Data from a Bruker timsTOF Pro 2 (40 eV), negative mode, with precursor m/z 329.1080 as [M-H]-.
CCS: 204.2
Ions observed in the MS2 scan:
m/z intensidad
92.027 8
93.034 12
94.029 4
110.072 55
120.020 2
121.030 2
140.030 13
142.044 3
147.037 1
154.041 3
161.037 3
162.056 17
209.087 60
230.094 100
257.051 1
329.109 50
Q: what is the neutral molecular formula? C16H18N4O2S. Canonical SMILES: c1(O)ccc(C(=O)N2CCN(c3nnc(C4CC4)s3)CC2)cc1.
